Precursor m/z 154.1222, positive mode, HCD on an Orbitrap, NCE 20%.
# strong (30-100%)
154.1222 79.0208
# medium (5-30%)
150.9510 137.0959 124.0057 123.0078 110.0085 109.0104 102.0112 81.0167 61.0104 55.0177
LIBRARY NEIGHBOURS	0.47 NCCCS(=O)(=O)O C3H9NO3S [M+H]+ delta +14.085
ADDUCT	[M+H-H2O]+
CANDIDATE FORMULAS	C9H17NO2 (-2.6 ppm)
FORMULA	C9H17NO2
PRECURSOR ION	C9H16NO+
